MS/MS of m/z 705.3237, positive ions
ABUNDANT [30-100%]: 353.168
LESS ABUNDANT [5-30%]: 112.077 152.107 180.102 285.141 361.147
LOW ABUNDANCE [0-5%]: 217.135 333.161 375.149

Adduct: [2M+H]+
Formula: C18H22F2N2O3
Fragments: 285.141 C14H19F2N2O2+, 180.102 C10H14NO2+, 152.107 C9H14NO+, 112.077 C6H10NO+
Rdbe: 8
Smiles: Cc1ccc(NC(=O)C2CCN(C(=O)C3CC3)CC2)cc1OC(F)F
Name: 1-cyclopropanecarbonyl-N-[3-(difluoromethoxy)-4-methylphenyl]piperidine-4-carboxamide
Instrument: Bruker timsTOF Pro 2
Collision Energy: stepped 20/40/60 eV
Ccs: 246.7
